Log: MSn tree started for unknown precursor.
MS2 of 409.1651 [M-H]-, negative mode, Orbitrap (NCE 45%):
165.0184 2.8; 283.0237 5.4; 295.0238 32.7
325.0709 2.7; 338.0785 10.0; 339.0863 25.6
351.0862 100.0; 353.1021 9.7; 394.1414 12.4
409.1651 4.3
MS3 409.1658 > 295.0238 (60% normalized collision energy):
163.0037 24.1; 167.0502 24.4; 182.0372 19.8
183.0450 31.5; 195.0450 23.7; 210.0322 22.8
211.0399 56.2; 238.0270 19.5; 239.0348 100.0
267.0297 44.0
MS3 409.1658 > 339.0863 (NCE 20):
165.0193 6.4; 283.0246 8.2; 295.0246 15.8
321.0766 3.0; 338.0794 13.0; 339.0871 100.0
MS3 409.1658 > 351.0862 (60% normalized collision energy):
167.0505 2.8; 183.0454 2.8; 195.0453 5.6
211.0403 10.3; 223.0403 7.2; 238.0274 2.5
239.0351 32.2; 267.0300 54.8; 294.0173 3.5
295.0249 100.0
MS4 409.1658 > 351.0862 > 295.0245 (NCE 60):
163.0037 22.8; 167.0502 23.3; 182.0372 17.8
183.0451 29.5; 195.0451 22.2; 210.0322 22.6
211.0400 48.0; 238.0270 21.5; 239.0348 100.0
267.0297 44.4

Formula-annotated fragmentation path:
C24H25O6- -(C5H10)-> C19H15O6-
C24H25O6- -(C4H10)-> C20H15O6- -(C4H8)-> C16H7O6-
FORMULA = C24H26O6
NP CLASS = Shikimates and Phenylpropanoids; Xanthones; Plant xanthones
SMILES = COc1c(O)cc2oc3cc(O)c4c(c3c(=O)c2c1CC=C(C)C)OC(C)(C)CC4
NAME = 1-Isomangostin
MAIN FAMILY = Clusiaceae
